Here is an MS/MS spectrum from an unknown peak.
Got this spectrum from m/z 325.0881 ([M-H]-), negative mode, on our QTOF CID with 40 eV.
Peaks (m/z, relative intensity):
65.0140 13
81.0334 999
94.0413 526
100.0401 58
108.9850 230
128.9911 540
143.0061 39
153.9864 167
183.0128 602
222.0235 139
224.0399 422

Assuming [M-H]-, what neutral mass results? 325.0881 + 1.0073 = 326.0954 Da.
74 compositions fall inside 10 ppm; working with C14H16ClFN4O2 (+2.4 ppm; RDBE 8).
Fragment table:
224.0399 C10H8ClFN3-, loss of C4H7NO2
222.0235 C10H6ClFN3-, loss of C4H9NO2
128.9911 C6H3ClF-, loss of C8H12N4O2
108.9850 C6H2Cl-, loss of C8H13FN4O2
94.0413 C4H4N3-, loss of C10H11ClFNO2
Possible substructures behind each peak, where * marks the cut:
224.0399 *Nc1ccnn1Cc1ccc(Cl)c(F)c1
222.0235 *Nc1ccnn1Cc1ccc(Cl)c(F)c1
128.9911 *c1ccc(Cl)c(F)c1
108.9850 *c1ccc(Cl)c(*)c1
Solution: 1-{1-[(4-chloro-3-fluorophenyl)methyl]-1H-pyrazol-5-yl}-3-[(2S)-1-hydroxypropan-2-yl]urea (C14H16ClFN4O2), SMILES CC(CO)NC(=O)Nc1ccnn1Cc1ccc(Cl)c(F)c1.
